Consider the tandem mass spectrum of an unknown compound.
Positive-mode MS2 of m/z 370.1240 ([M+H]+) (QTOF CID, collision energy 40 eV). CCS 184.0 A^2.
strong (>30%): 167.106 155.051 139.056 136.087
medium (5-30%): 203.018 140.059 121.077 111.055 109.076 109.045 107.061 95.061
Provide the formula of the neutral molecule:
C16H20FN3O4S
Tentative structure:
COc1ccc(S(=O)(=O)N2CCOC(c3cnn(C)c3)C2)c(C)c1F
